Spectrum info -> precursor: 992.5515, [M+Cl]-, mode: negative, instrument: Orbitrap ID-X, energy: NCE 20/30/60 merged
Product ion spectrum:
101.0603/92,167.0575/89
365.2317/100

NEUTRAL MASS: 957.5814
FORMULA: C53H83NO14
FRAGMENTS: 101.0603 C5H9O2-
RDBE: 13
CLASS: Macrolide lactams
SMILES: COC1CC2CCC(C)C(O)(O2)C(=O)C(=O)N2CCCCC2C(=O)OC(C(C)CC2CCC(OCCO)C(OC)C2)CC(=O)C(C)C=C(C)C(O)C(OC)C(=O)C(C)CC(C)C=CC=CC=C1C
NAME: 001, RAD
